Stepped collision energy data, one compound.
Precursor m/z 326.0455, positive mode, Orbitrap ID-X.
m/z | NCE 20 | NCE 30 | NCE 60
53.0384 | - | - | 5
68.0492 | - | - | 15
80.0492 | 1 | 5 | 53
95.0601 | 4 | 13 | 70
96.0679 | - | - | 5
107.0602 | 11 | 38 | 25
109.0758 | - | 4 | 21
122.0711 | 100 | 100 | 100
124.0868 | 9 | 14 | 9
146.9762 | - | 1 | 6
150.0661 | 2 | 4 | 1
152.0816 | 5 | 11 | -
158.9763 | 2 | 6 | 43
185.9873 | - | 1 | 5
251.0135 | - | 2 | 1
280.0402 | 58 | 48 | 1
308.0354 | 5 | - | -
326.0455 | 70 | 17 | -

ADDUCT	[M+H]+
FORMULA	C14H13Cl2N3O2
SMILES	C(O)(C(=O)N1CCc2[nH]ncc2C1)c1cc(Cl)cc(Cl)c1
